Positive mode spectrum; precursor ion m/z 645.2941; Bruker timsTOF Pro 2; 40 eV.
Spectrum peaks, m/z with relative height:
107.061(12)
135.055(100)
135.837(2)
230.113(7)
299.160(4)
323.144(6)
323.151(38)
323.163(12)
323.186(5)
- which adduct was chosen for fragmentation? [2M+H]+
- MONOISOTOPIC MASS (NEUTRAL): 322.1430
- Formula: C18H18N4O2
- Deduced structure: Cc1coc(-c2cc(NC(=O)CCc3ccncn3)ccc2C)n1
